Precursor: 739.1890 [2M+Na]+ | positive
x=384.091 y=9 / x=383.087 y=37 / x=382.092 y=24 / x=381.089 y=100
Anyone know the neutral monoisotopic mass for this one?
358.0997
So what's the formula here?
C18H16ClFN4O
Instrument:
Bruker timsTOF Pro 2
Which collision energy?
20 eV
Collision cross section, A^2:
250.6
